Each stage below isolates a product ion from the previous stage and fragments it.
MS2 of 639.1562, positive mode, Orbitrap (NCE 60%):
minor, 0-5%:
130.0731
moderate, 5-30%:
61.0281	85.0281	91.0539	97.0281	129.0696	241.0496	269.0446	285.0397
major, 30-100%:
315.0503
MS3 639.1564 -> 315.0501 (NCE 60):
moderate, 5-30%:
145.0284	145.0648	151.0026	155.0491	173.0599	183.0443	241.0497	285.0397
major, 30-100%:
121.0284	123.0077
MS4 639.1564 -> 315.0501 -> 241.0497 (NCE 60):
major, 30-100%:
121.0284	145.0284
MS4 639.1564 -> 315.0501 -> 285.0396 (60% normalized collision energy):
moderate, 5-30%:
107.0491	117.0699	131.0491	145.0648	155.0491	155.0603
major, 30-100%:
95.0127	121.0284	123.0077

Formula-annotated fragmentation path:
C28H31O17+ -(C12H20O10)-> C16H11O7+ -(C2H2O3)-> C14H9O4+
C28H31O17+ -(C12H20O10)-> C16H11O7+ -(CH2O)-> C15H9O6+
{"adduct": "[M+H]+", "formula": "C28H30O17", "smiles": "OCC1OC(OC2C(Oc3c(-c4ccc(O)cc4)oc4cc5c(c(O)c4c3=O)OCO5)OC(CO)C(O)C2O)C(O)C(O)C1O"}
